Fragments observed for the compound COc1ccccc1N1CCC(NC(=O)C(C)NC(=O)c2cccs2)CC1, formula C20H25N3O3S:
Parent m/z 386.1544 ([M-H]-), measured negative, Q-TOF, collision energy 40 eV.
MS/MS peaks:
s [over 30%]: 82.996, 287.128, 302.152 | m [5 to 30%]: 113.035, 259.145, 274.156
